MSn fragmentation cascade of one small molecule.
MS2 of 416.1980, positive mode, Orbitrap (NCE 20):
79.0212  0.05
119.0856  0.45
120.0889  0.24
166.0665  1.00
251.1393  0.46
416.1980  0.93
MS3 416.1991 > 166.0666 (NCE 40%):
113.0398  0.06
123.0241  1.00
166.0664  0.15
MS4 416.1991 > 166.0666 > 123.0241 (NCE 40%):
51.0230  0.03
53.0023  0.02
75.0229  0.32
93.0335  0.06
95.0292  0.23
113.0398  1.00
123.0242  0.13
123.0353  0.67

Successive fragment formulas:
C22H27FN3O4+ -(C13H18N2O3)-> C9H9FNO+ -(C2H5N)-> C7H4FO+
{"adduct": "[M+H]+", "formula": "C22H26FN3O4", "smiles": "C1(CO)COc2c(cccc2N2CCN(CCNC(=O)c3ccc(F)cc3)CC2)O1", "name": "Flesinoxan"}
